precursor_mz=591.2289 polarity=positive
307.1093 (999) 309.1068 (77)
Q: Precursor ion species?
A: [2M+Na]+
Q: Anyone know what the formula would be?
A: C13H20N2O3S
Q: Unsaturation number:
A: 5
Q: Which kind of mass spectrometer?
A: Bruker timsTOF Pro 2
Q: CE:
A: stepped 20/40/60 eV
Q: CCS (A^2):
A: 234.9
